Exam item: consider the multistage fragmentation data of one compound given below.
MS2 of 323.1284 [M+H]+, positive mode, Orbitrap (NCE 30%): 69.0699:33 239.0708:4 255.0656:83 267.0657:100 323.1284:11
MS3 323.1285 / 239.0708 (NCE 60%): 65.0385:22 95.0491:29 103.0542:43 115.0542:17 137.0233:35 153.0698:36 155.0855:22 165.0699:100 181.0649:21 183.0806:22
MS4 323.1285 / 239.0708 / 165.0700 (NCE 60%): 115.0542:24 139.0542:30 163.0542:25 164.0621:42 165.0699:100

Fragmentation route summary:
C20H19O4+, minus C5H8O gives C15H11O3+
So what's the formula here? C20H18O4. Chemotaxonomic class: Phenylpropanoids and polyketides > Isoflavonoids > Isoflav-2-enes. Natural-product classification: Shikimates and Phenylpropanoids; Isoflavonoids. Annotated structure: CC(C)=CCc1cc(-c2coc3cc(O)ccc3c2=O)ccc1O. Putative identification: Neobavaisoflavone. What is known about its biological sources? Cullen corylifolium, Erythrina sigmoidea and others.
